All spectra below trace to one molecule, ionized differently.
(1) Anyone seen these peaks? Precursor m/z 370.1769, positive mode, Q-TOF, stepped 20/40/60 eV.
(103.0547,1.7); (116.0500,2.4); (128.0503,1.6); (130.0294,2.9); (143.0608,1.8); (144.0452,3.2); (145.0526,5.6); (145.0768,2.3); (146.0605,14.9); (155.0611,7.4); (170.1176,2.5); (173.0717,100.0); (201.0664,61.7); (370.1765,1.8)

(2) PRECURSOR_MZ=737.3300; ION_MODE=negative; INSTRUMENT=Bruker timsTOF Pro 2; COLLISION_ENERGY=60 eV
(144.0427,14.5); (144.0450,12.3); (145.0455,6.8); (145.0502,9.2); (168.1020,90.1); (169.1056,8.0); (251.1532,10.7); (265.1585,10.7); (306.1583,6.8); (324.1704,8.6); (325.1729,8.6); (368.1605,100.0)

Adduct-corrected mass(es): 369.1696 from 370.1769 as [M+H]+; 369.1686 from 737.3300 as [2M-H]-.
formula	C20H23N3O4
fragments	from the [2M-H]- precursor, 368.1605 C20H22N3O4-; 324.1704 C19H22N3O2-; 168.1020 C9H14NO2-; 144.0450 C9H6NO-
smiles	Cc1nn(CC(=O)N2C(C(=O)O)CC3CCCCC32)c(=O)c2ccccc12
